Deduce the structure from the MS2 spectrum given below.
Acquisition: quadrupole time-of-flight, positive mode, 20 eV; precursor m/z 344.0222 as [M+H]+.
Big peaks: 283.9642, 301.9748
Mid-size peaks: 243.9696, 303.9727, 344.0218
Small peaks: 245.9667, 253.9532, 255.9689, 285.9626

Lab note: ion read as [M+H]+, so M = 344.0222 - 1.0073 = 343.0149 Da.
Allowing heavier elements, C10H13BrF3N3O2 fits at +1.7 ppm (RDBE 4).
Annotated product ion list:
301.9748 C7H8BrF3N3O2+, loss of propene (C3H6)
283.9642 C7H6BrF3N3O+, loss of C3H8O
243.9696 C5H6BrF3N3+, loss of C5H8O2
Parts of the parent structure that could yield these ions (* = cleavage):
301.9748 *OCC(=O)Nc1nn(CC(F)(F)F)cc1Br
283.9642 *CC(=O)Nc1nn(CC(F)(F)F)cc1Br
243.9696 *Nc1nn(CC(F)(F)F)cc1Br
We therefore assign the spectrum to CC(C)OCC(=O)Nc1nn(CC(F)(F)F)cc1Br, a compound of formula C10H13BrF3N3O2.
